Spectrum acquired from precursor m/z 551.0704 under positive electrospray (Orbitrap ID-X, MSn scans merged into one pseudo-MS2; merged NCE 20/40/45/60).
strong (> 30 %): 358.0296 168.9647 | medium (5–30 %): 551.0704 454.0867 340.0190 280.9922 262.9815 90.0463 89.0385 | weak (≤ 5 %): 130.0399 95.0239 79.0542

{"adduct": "[M+H]+", "precursor_ion": "C21H24BrN6O5S+", "formula": "C21H23BrN6O5S", "rdbe": "13", "smiles": "C1C(Nc2ncncc2C(=O)c2ccn(Cc3cccc(Br)c3)n2)CC(COS(N)(=O)=O)C1O"}
